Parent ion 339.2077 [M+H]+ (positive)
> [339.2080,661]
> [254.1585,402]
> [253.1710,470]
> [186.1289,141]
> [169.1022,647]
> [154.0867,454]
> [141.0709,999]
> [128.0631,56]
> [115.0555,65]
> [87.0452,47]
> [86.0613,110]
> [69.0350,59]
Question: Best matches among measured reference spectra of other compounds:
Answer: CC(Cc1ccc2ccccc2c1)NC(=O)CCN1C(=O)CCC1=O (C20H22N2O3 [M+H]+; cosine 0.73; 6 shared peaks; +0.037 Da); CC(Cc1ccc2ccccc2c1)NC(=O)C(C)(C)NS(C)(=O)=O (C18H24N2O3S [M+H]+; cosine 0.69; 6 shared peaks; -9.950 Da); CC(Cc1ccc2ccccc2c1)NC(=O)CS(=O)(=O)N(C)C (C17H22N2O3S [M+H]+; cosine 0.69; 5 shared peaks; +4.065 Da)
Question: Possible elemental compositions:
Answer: C21H26N2O2 (+2.9 ppm), C18H30ClF3 (+4.8 ppm), C18H30N2O2S (-7.0 ppm), C16H24F2N6 (-7.8 ppm), C18H27F5 (-8.5 ppm); 29 CHNOPSFCl formulas within 10 ppm
Question: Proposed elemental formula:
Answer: C21H26N2O2
Question: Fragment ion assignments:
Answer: 253.1710 C17H21N2+, 186.1289 C13H16N+, 169.1022 C13H13+, 154.0867 C8H12NO2+, 141.0709 C11H9+, 128.0631 C10H8+, 86.0613 C4H8NO+, 69.0350 C4H5O+
Question: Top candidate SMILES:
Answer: CC(Cc1ccc2ccccc2c1)NC(=O)CCCNC(=O)C1CC1
Question: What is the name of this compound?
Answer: 4-(cyclopropylformamido)-N-[1-(naphthalen-2-yl)propan-2-yl]butanamide
Question: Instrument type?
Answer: Bruker timsTOF Pro 2
Question: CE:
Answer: 20/40/60 eV combined
Question: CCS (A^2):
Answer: 181.4
